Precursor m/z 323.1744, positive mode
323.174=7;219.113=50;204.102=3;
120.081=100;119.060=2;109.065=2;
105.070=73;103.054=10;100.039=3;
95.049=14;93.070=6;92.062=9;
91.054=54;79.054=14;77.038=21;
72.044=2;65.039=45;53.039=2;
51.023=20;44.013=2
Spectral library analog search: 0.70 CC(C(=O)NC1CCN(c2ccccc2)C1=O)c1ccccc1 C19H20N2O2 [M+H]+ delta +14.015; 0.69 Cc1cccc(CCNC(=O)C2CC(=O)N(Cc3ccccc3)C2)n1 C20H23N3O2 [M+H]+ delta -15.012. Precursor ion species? [M+H]+. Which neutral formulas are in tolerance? C15H22F4N2O (+0.9 ppm), C17H26ClF3 (-1.2 ppm), C20H22N2O2 (-3.1 ppm); 14 CHNOPSFCl formulas within 5 ppm. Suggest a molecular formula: C20H22N2O2. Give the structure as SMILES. Cc1ccc(N2CC(C(=O)NC(C)c3ccccc3)CC2=O)cc1. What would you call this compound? 1-(4-methylphenyl)-5-oxo-N-(1-phenylethyl)pyrrolidine-3-carboxamide. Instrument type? Orbitrap ID-X, MSn scans merged into one pseudo-MS2. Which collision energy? merged NCE 20/30/40/60.
